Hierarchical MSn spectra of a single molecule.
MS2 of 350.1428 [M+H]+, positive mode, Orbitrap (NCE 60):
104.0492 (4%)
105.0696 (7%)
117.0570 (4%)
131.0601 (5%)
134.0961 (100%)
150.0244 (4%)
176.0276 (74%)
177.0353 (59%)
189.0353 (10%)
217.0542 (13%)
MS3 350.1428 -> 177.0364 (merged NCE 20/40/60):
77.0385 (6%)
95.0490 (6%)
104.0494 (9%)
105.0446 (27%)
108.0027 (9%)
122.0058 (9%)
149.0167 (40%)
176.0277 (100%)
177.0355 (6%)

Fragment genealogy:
C19H20N5S+ -(C11H13N2)-> C8H7N3S+
Q: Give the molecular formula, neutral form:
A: C19H19N5S
Q: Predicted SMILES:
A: Cc1ccc(NCc2nnc(SCC#N)n2-c2ccccc2)c(C)c1
